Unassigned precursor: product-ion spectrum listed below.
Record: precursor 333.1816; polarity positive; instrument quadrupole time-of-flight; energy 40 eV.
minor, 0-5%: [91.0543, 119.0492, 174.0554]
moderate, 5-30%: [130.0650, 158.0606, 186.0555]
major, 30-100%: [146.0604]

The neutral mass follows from [M+H]+ as 333.1816 - 1.0073 = 332.1743 Da.
10 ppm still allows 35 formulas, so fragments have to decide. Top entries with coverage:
C9H26FN6O4P +1.8 ppm, 12%
C18H24N2O4 +2.2 ppm, 96%
C16H21FN6O -5.3 ppm, 92%
C11H21FN8O3 +6.8 ppm, 10%
Given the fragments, C18H24N2O4 is the most plausible formula (+2.2 ppm; RDBE 8).
Fragment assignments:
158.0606 C10H8NO+, loss of C8H17NO3
146.0604 C9H8NO+, loss of C9H17NO3
130.0650 C9H8N+, loss of C9H17NO4
119.0492 C8H7O+, loss of C10H18N2O3
91.0543 C7H7+, loss of C11H18N2O4; benzyl/tropylium
Give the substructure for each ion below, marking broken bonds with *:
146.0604 *CN1Cc2ccccc2C1=O
119.0492 *Cc1ccccc1C(*)=O
91.0543 *Cc1ccccc1*
Verdict: CCOC(=O)C(C)(NC(=O)CN1Cc2ccccc2C1=O)C(C)C (formula C18H24N2O4).
